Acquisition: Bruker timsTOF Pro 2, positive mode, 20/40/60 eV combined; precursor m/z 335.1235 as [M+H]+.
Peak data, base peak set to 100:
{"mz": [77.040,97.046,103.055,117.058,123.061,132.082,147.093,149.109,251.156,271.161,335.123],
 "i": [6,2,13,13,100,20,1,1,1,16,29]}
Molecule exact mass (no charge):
334.1151
What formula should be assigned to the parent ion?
C17H20FN2O2S+
Formula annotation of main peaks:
123.061 C8H8F+
Give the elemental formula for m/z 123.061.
C8H8F+
Q: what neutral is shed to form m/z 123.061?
C9H12N2O2S
Neutral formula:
C17H19FN2O2S
Rings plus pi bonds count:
9
Which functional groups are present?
sulfonamide, benzene ring, pyridine, aryl fluoride
Output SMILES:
Cc1ccc(CS(=O)(=O)NCC2(c3ccccn3)CC2)c(F)c1
